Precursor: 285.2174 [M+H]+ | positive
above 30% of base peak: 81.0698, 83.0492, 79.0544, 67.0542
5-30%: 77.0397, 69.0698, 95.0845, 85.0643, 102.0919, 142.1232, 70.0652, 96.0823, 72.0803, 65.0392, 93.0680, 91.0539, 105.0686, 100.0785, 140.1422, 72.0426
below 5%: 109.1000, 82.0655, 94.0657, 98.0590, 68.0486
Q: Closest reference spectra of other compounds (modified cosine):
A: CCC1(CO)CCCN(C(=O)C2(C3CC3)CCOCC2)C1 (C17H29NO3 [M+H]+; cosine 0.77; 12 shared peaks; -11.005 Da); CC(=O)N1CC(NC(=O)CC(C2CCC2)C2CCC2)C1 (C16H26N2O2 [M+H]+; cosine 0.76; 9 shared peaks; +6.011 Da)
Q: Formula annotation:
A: C15H28N2O3
Q: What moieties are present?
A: urea
Q: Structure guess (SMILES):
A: CC(C)(C)C1OCCC1CNC(=O)NCC1CCOC1
Q: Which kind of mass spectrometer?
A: Bruker timsTOF Pro 2
Q: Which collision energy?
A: 60 eV
Q: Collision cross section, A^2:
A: 169.6
